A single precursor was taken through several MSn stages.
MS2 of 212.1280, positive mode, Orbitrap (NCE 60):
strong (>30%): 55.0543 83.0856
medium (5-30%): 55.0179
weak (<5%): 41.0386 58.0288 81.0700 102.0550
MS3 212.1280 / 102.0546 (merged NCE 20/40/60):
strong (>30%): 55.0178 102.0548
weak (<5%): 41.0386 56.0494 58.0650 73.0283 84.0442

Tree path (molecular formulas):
C11H18NO3+, minus C7H10O gives C4H8NO2+
{"adduct": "[M+H]+", "formula": "C11H17NO3", "smiles": "O=C(O)C1CN(C(=O)C2CCCCC2)C1"}
